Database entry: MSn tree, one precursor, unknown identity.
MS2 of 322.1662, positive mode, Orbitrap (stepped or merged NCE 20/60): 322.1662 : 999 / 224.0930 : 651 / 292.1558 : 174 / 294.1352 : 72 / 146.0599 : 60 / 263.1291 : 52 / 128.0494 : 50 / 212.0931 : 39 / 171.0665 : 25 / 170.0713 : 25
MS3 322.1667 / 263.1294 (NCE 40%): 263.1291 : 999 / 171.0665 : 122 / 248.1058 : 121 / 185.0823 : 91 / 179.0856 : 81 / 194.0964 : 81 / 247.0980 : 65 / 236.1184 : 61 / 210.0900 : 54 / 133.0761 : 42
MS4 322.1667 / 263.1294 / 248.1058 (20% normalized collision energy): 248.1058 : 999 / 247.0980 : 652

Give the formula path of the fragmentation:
C18H20N5O+, minus C2H5NO gives C16H15N4+, minus CH3 gives C15H12N4+
Which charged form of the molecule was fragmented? [M+H]+. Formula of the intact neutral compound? C18H19N5O. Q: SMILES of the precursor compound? c1ccc(-c2cc(N3CCC4(CCO4)CC3)n3ncnc3n2)cc1.
